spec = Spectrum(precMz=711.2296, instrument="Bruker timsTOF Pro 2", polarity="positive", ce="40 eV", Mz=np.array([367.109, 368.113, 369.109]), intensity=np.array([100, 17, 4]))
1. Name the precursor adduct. [2M+Na]+
2. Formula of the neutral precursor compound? C18H20N2O3S
